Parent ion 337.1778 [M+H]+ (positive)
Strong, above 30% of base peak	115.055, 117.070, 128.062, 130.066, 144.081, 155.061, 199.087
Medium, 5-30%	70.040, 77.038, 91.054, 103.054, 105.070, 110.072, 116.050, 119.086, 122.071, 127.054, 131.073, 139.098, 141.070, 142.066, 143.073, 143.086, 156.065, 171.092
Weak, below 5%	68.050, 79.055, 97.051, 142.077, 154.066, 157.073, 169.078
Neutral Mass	336.1699
Formula	C18H20N6O
Smiles	Cc1ccc(-c2cc(C(=O)NCc3nncn3C3CC3)n[nH]2)c(C)c1
Instrument	Bruker timsTOF Pro 2
Collision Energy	60 eV
Ccs	191.7
